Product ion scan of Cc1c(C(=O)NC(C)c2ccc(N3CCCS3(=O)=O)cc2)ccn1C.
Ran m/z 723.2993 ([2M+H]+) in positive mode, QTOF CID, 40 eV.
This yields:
{"ions": {"122.0606": 85,"139.0875": 58,"165.1030": 27,"224.0746": 1000}}
Collision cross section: 254.8
